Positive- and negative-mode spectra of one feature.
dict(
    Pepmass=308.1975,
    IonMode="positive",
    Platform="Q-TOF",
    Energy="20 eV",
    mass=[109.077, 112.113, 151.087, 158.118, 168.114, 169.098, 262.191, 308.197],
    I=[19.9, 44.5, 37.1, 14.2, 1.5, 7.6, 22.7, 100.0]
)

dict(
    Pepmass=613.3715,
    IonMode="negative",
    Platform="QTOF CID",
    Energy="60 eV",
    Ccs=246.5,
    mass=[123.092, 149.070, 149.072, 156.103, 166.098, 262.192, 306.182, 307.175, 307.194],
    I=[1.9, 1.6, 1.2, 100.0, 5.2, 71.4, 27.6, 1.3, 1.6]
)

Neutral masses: 307.1902 from 308.1975 as [M+H]+, 307.1894 from 613.3715 as [2M-H]-.
1. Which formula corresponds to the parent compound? C16H25N3O3
2. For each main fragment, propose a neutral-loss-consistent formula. from the [2M-H]- precursor, 306.182 C16H24N3O3-; 262.192 C15H24N3O-; 166.098 C8H12N3O-; 156.103 C8H14NO2-
3. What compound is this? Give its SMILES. Cn1cc(CCC(=O)NC2(C(=O)O)CCC(C)CC2)c(C)n1
